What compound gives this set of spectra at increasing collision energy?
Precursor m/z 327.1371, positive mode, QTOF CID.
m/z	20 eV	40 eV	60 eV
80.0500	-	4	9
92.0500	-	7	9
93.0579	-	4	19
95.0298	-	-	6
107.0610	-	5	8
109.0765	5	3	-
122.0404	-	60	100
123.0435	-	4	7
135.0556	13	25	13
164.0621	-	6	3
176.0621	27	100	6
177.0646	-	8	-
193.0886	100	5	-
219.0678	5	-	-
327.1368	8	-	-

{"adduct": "[M+H]+", "fragments": "193.0886 C9H10FN4+, 176.0621 C9H7FN3+, 135.0556 C7H7N2O+", "formula": "C16H15FN6O", "smiles": "O=C(NCc1ccncc1)NCc1nc(-c2ccc(F)cc2)n[nH]1"}
